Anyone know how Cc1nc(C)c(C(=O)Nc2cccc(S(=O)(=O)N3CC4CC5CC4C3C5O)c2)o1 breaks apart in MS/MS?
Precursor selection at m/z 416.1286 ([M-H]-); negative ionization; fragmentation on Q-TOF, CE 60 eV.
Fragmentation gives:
118.029:1.00(C7H4NO-) 96.045:0.89(C5H6NO-) 214.074:0.67 181.991:0.63(C7H4NO3S-) 117.021:0.12 197.071:0.08(C12H9N2O-) 139.052:0.07(C6H7N2O2-) 134.024:0.07.
Ion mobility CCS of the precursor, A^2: 210.4
